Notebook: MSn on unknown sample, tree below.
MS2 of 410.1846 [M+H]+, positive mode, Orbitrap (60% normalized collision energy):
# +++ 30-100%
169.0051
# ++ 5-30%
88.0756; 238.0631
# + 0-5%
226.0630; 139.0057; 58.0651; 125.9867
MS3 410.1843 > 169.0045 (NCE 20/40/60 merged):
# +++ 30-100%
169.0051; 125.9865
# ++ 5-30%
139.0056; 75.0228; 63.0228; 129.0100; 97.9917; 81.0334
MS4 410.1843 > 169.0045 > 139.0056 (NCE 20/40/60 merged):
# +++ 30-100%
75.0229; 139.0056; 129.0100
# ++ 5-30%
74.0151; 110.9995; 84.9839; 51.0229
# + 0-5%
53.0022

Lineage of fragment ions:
C20H29ClN3O4+ -(C12H23N3O2)-> C8H6ClO2+
1. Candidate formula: C20H28ClN3O4
2. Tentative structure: COCCN1CCC(N2CCCN(C(=O)c3cc(Cl)ccc3OC)CC2)C1=O
3. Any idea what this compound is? 3-[4-(5-CHLORO-2-METHOXYBENZOYL)-1,4-DIAZEPAN-1-YL]-1-(2-METHOXYETHYL)PYRROLIDIN-2-ONE
